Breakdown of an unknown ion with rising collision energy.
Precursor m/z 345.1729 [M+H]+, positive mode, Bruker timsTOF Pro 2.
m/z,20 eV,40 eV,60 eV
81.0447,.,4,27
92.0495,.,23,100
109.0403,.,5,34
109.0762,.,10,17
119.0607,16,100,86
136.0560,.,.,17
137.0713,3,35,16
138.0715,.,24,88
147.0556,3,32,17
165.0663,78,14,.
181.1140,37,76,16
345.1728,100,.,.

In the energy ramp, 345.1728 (C18H22FN4O2+) starts as the base peak and 92.0495 (C6H6N+) ends as it.
1. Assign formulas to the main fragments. 181.1140 C10H14FN2+, 165.0663 C8H9N2O2+, 147.0556 C8H7N2O+, 138.0715 C8H9FN+, 137.0713 C7H9N2O+, 136.0560 C8H7FN+, 119.0607 C7H7N2+, 109.0762 C6H9N2+
2. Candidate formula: C18H21FN4O2
3. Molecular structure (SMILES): O=C(c1c[nH]nc1C1CCOC1)N1CCN(c2ccc(F)cc2)CC1
